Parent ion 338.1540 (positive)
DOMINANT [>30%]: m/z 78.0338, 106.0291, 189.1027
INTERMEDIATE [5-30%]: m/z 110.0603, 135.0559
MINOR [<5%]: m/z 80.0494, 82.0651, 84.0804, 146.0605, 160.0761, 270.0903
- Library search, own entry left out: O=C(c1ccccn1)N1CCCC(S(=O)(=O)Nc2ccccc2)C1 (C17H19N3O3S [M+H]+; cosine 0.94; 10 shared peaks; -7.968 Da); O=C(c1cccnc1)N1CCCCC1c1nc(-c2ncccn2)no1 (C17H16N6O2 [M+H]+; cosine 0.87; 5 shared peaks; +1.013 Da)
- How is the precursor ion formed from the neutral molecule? [M+H]+
- Identify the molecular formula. C16H23N3O3S
- Name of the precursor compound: N-cyclopentyl-1-(pyridine-2-carbonyl)piperidine-3-sulfonamide
- What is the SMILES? C1CCC(NS(=O)(=O)C2CCCN(C(=O)c3ccccn3)C2)C1
- MS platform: Bruker timsTOF Pro 2
- CE: 40 eV
- CCS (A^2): 176.1
